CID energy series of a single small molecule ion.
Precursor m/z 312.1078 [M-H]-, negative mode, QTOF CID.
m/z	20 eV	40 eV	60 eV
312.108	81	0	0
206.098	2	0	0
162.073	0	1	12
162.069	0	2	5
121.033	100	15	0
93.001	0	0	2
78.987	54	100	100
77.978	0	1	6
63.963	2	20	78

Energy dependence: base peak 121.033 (C4H9O2S-) at low CE -> 78.987 (CH3O2S-) at high CE.
Question: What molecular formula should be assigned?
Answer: C15H20FNO3S
Question: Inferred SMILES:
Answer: CCCS(=O)(=O)CC(=O)NCC1(c2cccc(F)c2)CC1
